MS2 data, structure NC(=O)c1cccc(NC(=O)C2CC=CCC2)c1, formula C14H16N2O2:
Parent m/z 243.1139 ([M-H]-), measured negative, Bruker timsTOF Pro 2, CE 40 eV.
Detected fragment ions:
135.057=1.00
161.037=0.12
189.066=0.09
118.030=0.06
92.052=0.04
146.062=0.04
CCS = 161.3
